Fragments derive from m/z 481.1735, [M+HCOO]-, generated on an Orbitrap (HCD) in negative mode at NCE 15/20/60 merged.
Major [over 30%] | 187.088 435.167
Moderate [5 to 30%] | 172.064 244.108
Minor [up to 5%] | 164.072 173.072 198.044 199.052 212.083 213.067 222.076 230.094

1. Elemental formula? C23H24N4O5
2. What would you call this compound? ETHYL 3-(2-{3-[2-(METHYLCARBAMOYL)ETHYL]-2-OXO-1,2-DIHYDROQUINOXALIN-1-YL}ACETAMIDO)BENZOATE
3. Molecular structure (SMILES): CCOC(=O)c1cccc(NC(=O)Cn2c(=O)c(CCC(=O)NC)nc3ccccc32)c1
